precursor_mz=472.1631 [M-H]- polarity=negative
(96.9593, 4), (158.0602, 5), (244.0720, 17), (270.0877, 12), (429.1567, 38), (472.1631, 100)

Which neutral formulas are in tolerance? C25H23N5O5 (+1.0 ppm), C14H25F6N5O6 (-1.1 ppm), C16H29ClF5N3O5 (-2.6 ppm), C12H25ClF5N9O3 (+3.1 ppm); 131 CHNOPSFCl formulas within 5 ppm. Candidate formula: C25H23N5O5. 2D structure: n1c(-c2cc(C)oc2C)cc(C(=O)NCc2cccc(C3(C)NC(=O)NC3=O)c2)c2c(C)noc12. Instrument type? Orbitrap ID-X. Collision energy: NCE 20%.
